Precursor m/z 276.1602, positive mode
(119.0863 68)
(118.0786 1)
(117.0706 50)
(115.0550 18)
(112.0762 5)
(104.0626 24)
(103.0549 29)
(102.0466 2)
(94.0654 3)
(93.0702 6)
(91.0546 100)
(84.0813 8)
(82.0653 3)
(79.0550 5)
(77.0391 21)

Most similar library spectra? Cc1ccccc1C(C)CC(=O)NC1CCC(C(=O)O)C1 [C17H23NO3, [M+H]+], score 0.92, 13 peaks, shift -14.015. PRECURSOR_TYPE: [M+H]+. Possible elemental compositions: C16H21NO3 (+2.8 ppm), C11H22ClN5O (+5.9 ppm), C14H18FN5 (-6.2 ppm); 10 CHNOPSFCl formulas within 10 ppm. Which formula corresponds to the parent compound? C16H21NO3. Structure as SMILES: Cc1cccc(C(C)C(=O)N2CCC(C(=O)O)CC2)c1. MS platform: Bruker timsTOF Pro 2. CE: 60 eV.
